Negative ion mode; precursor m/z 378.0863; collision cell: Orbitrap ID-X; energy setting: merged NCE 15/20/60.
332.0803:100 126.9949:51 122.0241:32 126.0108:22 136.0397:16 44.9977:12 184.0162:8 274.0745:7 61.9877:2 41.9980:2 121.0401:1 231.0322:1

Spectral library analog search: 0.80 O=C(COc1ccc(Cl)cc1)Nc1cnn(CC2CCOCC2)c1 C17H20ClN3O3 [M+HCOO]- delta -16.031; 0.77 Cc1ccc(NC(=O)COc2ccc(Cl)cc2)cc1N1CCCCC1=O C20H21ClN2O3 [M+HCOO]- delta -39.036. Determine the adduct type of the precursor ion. [M+HCOO]-. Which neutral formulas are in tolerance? C16H16ClN3O3 (+0.2 ppm), C17H11F4N3 (-2.4 ppm), C10H17F2NO9 (+2.9 ppm), C10H16F4N3O3P (+4.7 ppm); 35 CHNOPSFCl formulas within 5 ppm. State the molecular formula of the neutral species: C16H16ClN3O3. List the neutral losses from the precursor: CH2O2 (formic acid from the adduct) to 332.0803. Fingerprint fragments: 41.9980 = cyanate. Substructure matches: amide; benzene ring; pyridine; aryl chloride. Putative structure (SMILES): O=C(COc1ccccc1Cl)NCCNC(=O)c1cccnc1. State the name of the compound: N-{2-[2-(2-Chloro-phenoxy)-acetylamino]-ethyl}-nicotinamide.
